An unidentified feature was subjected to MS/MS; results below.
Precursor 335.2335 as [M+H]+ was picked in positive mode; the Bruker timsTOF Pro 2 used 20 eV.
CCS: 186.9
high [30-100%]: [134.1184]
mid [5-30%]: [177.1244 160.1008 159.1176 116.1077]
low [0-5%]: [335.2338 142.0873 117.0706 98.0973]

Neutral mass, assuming [M+H]+: 335.2335 - 1.0073 = 334.2262 Da.
Got 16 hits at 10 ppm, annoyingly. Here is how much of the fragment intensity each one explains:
C16H31FN2O4 -1.7 ppm, 78%
C19H30N2O3 +1.7 ppm, 100%
C13H31N6O2P +4.8 ppm, 78%
C12H27FN8O2 +6.4 ppm, 78%
Fragment-based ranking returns C19H30N2O3; error = +1.7 ppm, RDBE = 6.
Fragment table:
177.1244 C7H17N2O3+, loss of C12H14
160.1008 C10H12N2+, loss of C9H19O3
159.1176 C12H15+, loss of C7H16N2O3
134.1184 C6H16NO2+, loss of C13H15NO
116.1077 C6H14NO+, loss of C13H17NO2
Structural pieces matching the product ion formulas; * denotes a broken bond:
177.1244 *NC(=O)N(CC(C)O)C(C)CO
159.1176 *C1CCc2ccc(C(C)C)cc21
134.1184 *N(CC(C)O)C(C)CO
Correct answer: CC(O)CN(C(=O)NC1CCc2ccc(C(C)C)cc21)C(C)CO with formula C19H30N2O3
